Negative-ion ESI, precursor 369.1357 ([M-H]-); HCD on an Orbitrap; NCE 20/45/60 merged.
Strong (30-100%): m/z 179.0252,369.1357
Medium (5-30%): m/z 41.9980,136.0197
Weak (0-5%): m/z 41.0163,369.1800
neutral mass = 370.1441
precursor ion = C19H18FN4O3-
formula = C19H19FN4O3
groups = amide, benzene ring, piperidine, pyrimidine, aryl fluoride
smiles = Cn1cccc1C(=O)N1CCC(n2c(=O)[nH]c3ccc(F)cc3c2=O)CC1
name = 6-fluoro-3-(1-(1-methyl-1H-pyrrole-2-carbonyl)piperidin-4-yl)quinazoline-2,4(1H,3H)-dione
